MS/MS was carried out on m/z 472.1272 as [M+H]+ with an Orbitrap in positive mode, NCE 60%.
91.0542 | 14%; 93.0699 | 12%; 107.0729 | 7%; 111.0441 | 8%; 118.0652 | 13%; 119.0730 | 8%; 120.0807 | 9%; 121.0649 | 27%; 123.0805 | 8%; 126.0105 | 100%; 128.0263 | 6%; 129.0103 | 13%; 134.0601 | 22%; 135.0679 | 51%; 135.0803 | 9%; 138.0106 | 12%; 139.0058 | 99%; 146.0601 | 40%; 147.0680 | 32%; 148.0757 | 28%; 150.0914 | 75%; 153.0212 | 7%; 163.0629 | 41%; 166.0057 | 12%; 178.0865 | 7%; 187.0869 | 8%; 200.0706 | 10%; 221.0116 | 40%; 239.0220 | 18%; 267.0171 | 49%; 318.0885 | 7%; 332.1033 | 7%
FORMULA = C23H22ClN3O6
PRECURSOR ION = C23H23ClN3O6+
RDBE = 14
SMILES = CCOC(=O)c1nn(-c2ccccc2Cl)c(=O)cc1OCC(=O)Nc1cc(C)ccc1OC
